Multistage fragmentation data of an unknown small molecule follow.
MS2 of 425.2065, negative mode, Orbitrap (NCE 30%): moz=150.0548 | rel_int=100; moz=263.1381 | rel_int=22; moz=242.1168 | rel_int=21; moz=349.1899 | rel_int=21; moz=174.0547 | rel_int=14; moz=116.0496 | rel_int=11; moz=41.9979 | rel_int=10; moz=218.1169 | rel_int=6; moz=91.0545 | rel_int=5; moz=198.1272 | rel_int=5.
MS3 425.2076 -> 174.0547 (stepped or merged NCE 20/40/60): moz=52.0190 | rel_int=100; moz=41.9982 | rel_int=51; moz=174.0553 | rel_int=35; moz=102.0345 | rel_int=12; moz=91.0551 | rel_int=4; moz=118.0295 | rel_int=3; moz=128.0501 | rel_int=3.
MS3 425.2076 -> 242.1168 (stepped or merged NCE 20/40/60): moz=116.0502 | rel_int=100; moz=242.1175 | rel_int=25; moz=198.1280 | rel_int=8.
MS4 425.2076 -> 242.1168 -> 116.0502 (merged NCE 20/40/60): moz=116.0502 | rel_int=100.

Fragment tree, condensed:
C24H29N2O5- -(C14H21NO3)-> C10H8NO2-
C24H29N2O5- -(C9H13NO3)-> C15H16NO2- -(C7H10O2)-> C8H6N-
ADDUCT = [M-H]-
FORMULA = C24H30N2O5
SMILES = COC(=O)C(Cc1ccccc1)NC(=O)C(CC(C)C)NC(=O)c1ccc(OC)cc1
